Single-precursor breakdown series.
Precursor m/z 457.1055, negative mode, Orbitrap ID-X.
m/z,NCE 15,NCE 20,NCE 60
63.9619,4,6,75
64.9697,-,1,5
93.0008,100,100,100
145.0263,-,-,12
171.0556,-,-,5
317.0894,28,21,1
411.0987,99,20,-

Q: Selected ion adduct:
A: [M+HCOO]-
Q: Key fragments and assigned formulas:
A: 411.0987 C19H18F3N2O3S-, 63.9619 O2S-
Q: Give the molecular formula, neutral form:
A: C19H19F3N2O3S
Q: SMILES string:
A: CCS(=O)(=O)N1CCCc2cc(NC(=O)c3ccccc3C(F)(F)F)ccc21
Q: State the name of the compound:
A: N-[1-(ethanesulfonyl)-1,2,3,4-tetrahydroquinolin-6-yl]-2-(trifluoromethyl)benzamide
